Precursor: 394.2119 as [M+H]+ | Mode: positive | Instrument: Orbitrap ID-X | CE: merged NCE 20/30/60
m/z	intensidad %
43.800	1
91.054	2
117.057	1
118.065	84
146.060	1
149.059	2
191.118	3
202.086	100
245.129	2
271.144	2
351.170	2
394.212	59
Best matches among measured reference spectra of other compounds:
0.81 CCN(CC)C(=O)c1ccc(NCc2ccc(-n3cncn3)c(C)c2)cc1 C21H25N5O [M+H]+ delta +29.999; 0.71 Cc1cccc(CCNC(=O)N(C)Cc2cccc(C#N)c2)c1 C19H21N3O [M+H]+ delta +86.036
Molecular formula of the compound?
C23H27N3O3
Which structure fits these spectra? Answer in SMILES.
C1CN(C(=O)CC)c2cccc(C(=O)N3CCN(c4ccccc4OC)CC3)c21
Best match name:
1-{4-[4-(2-METHOXYPHENYL)PIPERAZINE-1-CARBONYL]-2,3-DIHYDRO-1H-INDOL-1-YL}PROPAN-1-ONE
